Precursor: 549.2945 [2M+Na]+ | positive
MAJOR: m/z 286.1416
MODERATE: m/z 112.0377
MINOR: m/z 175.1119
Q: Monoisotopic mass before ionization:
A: 263.1521
Q: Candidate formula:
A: C15H21NO3
Q: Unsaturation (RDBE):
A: 6
Q: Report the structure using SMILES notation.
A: COCC(=O)NC1(c2ccc(OC)cc2)CCCC1
Q: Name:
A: 2-methoxy-N-[1-(4-methoxyphenyl)cyclopentyl]acetamide
Q: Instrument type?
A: Bruker timsTOF Pro 2
Q: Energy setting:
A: stepped 20/40/60 eV
Q: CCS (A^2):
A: 229.3
